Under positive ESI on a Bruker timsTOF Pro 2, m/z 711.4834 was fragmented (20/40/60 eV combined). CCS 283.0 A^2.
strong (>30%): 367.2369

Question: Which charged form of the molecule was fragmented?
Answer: [2M+Na]+
Question: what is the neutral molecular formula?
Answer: C21H32N2O2
